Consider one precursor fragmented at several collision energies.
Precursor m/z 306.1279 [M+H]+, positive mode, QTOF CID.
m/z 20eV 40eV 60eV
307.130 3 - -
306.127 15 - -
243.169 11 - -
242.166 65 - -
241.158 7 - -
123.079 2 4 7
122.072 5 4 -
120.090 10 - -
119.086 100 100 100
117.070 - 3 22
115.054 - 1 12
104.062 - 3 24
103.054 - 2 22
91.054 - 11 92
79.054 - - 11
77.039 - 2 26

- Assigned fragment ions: 119.086 C9H11+, 117.070 C9H9+, 104.062 C8H8+, 103.054 C8H7+, 91.054 C7H7+, 77.039 C6H5+
- Formula: C15H19N3O2S
- Name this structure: 3-cyclopropyl-5-{[(3,5-dimethylphenyl)methanesulfonyl]methyl}-1H-1,2,4-triazole
- Candidate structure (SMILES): Cc1cc(C)cc(CS(=O)(=O)Cc2nc(C3CC3)n[nH]2)c1
